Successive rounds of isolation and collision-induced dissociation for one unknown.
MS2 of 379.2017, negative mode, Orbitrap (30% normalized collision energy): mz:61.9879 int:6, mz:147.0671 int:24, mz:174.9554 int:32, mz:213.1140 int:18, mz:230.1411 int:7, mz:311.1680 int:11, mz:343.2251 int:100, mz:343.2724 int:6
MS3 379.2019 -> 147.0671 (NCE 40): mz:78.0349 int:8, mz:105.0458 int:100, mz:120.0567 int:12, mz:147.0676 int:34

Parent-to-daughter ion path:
C18H28ClN6O- -(C11H21ClN2O)-> C7H7N4-
Ionization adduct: [M+Cl]-
Suggest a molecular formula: C18H28N6O
What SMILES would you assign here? CCN(CC)CC(=O)NCC1CC(Nc2ncnc3cc(C)[nH]c23)C1
